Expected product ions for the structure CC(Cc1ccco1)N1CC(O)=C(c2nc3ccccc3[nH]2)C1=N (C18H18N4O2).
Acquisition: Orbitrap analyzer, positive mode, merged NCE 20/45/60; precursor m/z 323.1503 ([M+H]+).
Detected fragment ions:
70.029 <4> "C3H4NO+" | 79.054 <6> "C6H7+" | 81.033 <20> "C5H5O+" | 81.070 <10> "C6H9+" | 109.065 <16> "C7H9O+"
145.076 <3> "C9H9N2+" | 158.071 <16> "C9H8N3+" | 170.072 <4> "C10H8N3+" | 174.042 <3> | 184.051 <7> "C10H6N3O+"
189.066 <7> "C10H9N2O2+" | 198.066 <3> "C11H8N3O+" | 215.093 <13> "C11H11N4O+" | 227.093 <16> "C12H11N4O+" | 241.108 <17> "C13H13N4O+"
305.140 <3> "C18H17N4O+" | 323.150 <100> "C18H19N4O2+"
